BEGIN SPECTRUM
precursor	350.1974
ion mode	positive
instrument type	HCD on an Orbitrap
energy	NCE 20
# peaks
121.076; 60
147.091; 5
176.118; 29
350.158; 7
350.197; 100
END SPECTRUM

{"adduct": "[M+H]+", "candidate_formulas": "C12H24F5N5O (+0.1 ppm), C16H28FNO6 (+0.2 ppm), C20H23N5O (-0.4 ppm), C19H27NO5 (+3.4 ppm), C9H25F2N7O5 (+4.6 ppm); 14 CHNOPSFCl formulas within 5 ppm", "formula": "C20H23N5O", "precursor_ion": "C20H24N5O+", "fragments": "176.118 C10H14N3+; 147.091 C9H11N2+; 121.076 C7H9N2+", "smiles": "O=C(CN1CCN(c2ccccn2)CC1)N1N=CCC1c1ccccc1"}
